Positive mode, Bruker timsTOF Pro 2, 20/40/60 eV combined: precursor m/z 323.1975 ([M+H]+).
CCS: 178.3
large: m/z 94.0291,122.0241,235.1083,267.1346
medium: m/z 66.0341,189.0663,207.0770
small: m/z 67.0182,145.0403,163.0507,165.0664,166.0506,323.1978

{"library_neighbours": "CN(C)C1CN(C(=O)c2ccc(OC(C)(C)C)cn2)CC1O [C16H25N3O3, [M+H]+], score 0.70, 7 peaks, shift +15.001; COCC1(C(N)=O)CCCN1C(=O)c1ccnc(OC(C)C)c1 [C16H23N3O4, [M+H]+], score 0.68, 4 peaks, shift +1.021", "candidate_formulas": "C17H26N2O4 (+3.0 ppm), C10H23FN8O3 (+7.8 ppm), C16H29F2O2P (+9.0 ppm), C13H28FN4O2P (-9.8 ppm); 24 CHNOPSFCl formulas within 10 ppm", "formula": "C17H26N2O4", "fragments": "267.1346 C13H19N2O4+; 235.1083 C12H15N2O3+; 207.0770 C10H11N2O3+; 189.0663 C10H9N2O2+; 165.0664 C8H9N2O2+; 122.0241 C6H4NO2+; 94.0291 C5H4NO+; 66.0341 C4H4N+", "smiles": "CCC(C)Oc1cc(C(=O)N2CCOCC2CCOC)ccn1", "name": "4-[2-(butan-2-yloxy)pyridine-4-carbonyl]-3-(2-methoxyethyl)morpholine"}
